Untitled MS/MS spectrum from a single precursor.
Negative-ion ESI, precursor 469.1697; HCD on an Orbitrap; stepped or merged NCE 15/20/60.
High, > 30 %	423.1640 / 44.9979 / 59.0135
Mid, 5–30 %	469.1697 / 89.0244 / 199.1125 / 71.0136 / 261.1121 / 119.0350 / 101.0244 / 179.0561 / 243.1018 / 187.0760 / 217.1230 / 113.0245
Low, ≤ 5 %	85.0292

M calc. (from [M+HCOO]-): 469.1697 - 44.9982 = 424.1715 Da
With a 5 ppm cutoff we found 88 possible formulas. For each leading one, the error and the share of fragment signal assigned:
C18H20N10O3 -1.1 ppm, 100%
C25H28O4S +1.6 ppm, 100%
C21H28O9 -4.3 ppm, 100%
Parsimony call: C21H28O9 (-4.3 ppm, RDBE 8) beats C18H20N10O3, which covers the fragments equally but needs more heteroatom kinds.
Peak-by-peak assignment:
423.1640 C21H27O9-, loss of formic acid from the adduct (CH2O2)
261.1121 C15H17O4-, loss of C7H12O7
199.1125 C14H15O-, loss of C8H14O10
89.0244 C3H5O3-, loss of C19H24O8
71.0136 C3H3O2-, loss of C19H26O9
59.0135 C2H3O2-, loss of C20H26O9; acetate or sugar cross-ring ion
44.9979 CHO2-, loss of C21H28O9
Proposed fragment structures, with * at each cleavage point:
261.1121 *OCC1=CC(=O)C2=C(C)CCC3C(C)C(=O)OC3C12
71.0136 *OC(=O)C(*)C
Metabolite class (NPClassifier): Terpenoids; Sesquiterpenoids
Where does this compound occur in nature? Cichorium intybus, Cichorium endivia, Lactuca virosa, Cichorium pumilum, among others
Solution: Crepidiaside B (C21H28O9), SMILES CC1=C2C(=O)C=C(COC3OC(CO)C(O)C(O)C3O)C2C2OC(=O)C(C)C2CC1.
